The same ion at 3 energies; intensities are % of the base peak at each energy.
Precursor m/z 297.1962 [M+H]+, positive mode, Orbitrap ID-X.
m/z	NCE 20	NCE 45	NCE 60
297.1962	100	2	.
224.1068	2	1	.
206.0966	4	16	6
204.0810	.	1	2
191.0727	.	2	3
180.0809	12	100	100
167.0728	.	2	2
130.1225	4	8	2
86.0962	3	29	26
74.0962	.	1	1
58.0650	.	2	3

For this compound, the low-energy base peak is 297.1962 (C19H25N2O+) and the high-energy base peak is 180.0809 (C13H10N+).
{"fragments": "206.0966 C15H12N+, 180.0809 C13H10N+, 86.0962 C5H12N+", "formula": "C19H24N2O", "smiles": "CCN(CC)CC(O)Cn1c2ccccc2c2ccccc21"}
